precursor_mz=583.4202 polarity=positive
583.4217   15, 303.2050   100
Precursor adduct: [2M+Na]+
Best-fit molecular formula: C16H28N2O2
Can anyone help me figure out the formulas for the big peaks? 303.2050 C16H28N2NaO2+
Which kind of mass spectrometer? Bruker timsTOF Pro 2
Collision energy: 20 eV
CCS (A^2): 254.2
